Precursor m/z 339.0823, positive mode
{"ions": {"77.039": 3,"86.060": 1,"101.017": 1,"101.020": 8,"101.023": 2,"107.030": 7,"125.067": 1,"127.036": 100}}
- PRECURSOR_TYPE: [M+NH4]+
- Mass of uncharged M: 321.0482
- Which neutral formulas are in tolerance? C12H13F2NO5S (+0.7 ppm), C9H13Cl2N7O2 (-7.2 ppm), C9H17F2NO5S2 (-9.8 ppm); 77 CHNOPSFCl formulas within 10 ppm
- Molecular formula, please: C12H13F2NO5S
- Which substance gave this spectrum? 4-[(2,3-difluorophenyl)methanesulfonyl]morpholine-3-carboxylic acid
- Which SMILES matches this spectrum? O=C(O)C1COCCN1S(=O)(=O)Cc1cccc(F)c1F
- Instrument: Bruker timsTOF Pro 2
- Collision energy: 60 eV
- CCS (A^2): 168.6
